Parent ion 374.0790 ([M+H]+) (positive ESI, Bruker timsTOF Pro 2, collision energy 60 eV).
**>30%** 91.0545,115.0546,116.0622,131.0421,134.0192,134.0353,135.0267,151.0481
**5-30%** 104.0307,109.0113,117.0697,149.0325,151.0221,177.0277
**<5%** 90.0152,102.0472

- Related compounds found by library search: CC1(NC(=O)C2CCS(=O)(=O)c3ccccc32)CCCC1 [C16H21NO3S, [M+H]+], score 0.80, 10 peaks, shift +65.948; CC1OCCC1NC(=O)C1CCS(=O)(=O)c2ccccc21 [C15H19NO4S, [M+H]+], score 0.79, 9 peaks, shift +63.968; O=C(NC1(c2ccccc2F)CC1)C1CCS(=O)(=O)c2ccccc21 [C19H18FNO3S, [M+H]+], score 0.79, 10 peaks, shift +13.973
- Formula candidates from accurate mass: C12H15F4N3O4S (-0.6 ppm), C12H21ClF5NS2 (-1.8 ppm), C15H14F3N3O3S (+2.5 ppm), C9H16F5N3O5S (-3.6 ppm), C10H17F2N5O4S2 (+7.3 ppm); 147 CHNOPSFCl formulas within 10 ppm
- Composition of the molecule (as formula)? C15H14F3N3O3S
- Best-matching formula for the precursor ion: C15H15F3N3O3S+
- Interpret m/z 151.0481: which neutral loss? C10H9NO3S
- Can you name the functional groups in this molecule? amide; sulfone; benzene ring; pyrazole; trifluoromethyl
- Report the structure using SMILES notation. Cn1ncc(C(F)(F)F)c1C(=O)NC1CCS(=O)(=O)c2ccccc21
